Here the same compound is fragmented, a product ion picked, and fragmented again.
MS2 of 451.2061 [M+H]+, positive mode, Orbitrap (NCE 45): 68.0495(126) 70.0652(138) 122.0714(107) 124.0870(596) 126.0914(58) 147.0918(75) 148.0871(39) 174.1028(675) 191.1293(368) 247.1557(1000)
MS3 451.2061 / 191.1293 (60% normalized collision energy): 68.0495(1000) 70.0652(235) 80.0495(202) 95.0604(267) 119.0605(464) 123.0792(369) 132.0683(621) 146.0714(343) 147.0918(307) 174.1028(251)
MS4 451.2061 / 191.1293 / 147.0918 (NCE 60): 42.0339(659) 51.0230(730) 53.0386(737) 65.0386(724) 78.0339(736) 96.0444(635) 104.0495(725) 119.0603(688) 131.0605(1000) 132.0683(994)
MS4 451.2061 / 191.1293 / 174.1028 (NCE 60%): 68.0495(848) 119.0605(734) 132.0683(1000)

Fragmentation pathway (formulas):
C21H26F3N6O2+, minus C11H11F3N2O2 gives C10H15N4+, minus CH4N2 gives C9H11N2+
C21H26F3N6O2+, minus C11H11F3N2O2 gives C10H15N4+, minus H3N gives C10H12N3+
{"formula": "C21H25F3N6O2", "class": "Organoheterocyclic compounds / Pyridopyrimidines", "smiles": "CCC(=O)N1CCC(Nc2ncnc3c2CN(c2cnc(OC)c(C(F)(F)F)c2)CC3)C1", "name": "Leniolisib"}
